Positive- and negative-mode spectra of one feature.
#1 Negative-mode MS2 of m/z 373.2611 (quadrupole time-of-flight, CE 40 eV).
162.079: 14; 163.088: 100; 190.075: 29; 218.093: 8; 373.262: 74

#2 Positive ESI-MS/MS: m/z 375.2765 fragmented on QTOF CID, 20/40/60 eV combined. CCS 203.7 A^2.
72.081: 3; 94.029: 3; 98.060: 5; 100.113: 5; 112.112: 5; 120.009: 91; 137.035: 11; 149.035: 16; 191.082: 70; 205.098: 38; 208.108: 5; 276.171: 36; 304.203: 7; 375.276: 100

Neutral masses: 374.2684 from 373.2611 as [M-H]-; 374.2692 from 375.2765 as [M+H]+.
{"formula": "C21H34N4O2", "fragments": "from the [M-H]- precursor, 218.093 C11H12N3O2-, 190.075 C10H10N2O2-, 163.088 C9H11N2O-, 162.079 C9H10N2O-", "smiles": "C1CCCN1C(=O)c1cc(C(=O)NCC(C(C)C)N2CCC(C)CC2)c[nH]1"}
